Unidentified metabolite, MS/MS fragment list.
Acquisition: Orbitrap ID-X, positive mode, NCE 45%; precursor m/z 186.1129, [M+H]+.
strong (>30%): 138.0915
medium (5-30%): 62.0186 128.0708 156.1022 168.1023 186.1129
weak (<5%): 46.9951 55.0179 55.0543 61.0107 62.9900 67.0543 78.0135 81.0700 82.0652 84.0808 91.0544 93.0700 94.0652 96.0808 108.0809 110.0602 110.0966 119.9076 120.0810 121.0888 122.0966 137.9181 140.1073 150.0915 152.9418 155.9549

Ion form [M+H]+; neutral M computed as 186.1129 - 1.0073 = 185.1056.
No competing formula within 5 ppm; C9H15NO3 fits at +2.3 ppm with RDBE 3.
How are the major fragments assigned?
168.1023 C9H14NO2+, loss of water (H2O)
156.1022 C8H14NO2+, loss of formaldehyde (CH2O)
138.0915 C8H12NO+, loss of CH4O2
128.0708 C6H10NO2+, loss of C3H6O
110.0602 C6H8NO+, loss of C3H8O2
Substructure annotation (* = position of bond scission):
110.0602 *C(=O)C1CCN(*)CC1
Assigned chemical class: Organoheterocyclic compounds > Quinuclidines > Quinuclidones
This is prima-1 (C9H15NO3): O=C1C2CCN(CC2)C1(CO)CO
